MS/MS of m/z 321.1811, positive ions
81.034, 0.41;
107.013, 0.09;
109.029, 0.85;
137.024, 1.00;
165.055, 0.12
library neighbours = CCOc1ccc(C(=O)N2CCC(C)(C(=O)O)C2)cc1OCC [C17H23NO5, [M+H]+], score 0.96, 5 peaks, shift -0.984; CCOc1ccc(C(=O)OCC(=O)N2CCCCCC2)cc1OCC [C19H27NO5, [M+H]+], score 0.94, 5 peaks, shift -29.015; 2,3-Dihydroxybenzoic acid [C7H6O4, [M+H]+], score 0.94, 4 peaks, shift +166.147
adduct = [M+H]+
formula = C17H24N2O4
fragments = 165.055 C9H9O3+; 109.029 C6H5O2+; 107.013 C6H3O2+; 81.034 C5H5O+
smiles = CCOc1ccc(C(=O)NC2CCC(=O)N(C)C2)cc1OCC
instrument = Bruker timsTOF Pro 2
collision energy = 60 eV
ccs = 185.8
